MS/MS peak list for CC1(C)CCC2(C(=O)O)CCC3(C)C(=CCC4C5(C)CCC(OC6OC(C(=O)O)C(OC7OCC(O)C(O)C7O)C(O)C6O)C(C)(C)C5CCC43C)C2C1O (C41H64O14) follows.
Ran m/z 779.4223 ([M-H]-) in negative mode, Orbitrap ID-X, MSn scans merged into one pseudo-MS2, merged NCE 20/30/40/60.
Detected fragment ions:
629.370:11
585.378:17
149.045:11
113.024:23
89.024:55
85.029:36
71.014:64
59.014:100
